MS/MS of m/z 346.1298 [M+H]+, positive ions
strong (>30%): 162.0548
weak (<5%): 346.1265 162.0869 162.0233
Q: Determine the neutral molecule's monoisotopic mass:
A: 345.1226
Q: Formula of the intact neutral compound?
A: C19H15N5O2
Q: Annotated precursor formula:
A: C19H16N5O2+
Q: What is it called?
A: N-(3-{3-[3-(1H-PYRAZOL-5-YL)PHENYL]-1,2,4-OXADIAZOL-5-YL}PHENYL)ACETAMIDE
Q: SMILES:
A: CC(=O)Nc1cccc(-c2nc(-c3cccc(-c4ccn[nH]4)c3)no2)c1
Q: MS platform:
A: Orbitrap ID-X
Q: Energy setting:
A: 20% (normalized)
